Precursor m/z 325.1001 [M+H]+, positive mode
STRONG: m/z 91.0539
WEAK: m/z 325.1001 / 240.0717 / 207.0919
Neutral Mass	324.0932
Formula	C18H16N2O2S
Fragments	91.0539 C7H7+
Diagnostic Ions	91.0539 = benzyl/tropylium
Rdbe	12
Smiles	O=C1OCCC1Sc1nc2ccccc2n1Cc1ccccc1
Instrument	Orbitrap ID-X
Collision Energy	NCE 45%
